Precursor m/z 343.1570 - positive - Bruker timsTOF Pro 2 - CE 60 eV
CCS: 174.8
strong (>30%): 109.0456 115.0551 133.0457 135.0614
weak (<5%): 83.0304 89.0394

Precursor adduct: [M+H]+. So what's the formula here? C18H19FN4O2. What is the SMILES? Nc1nc(O)cc(C2CCN(C(=O)C3(c4ccccc4F)CC3)C2)n1.
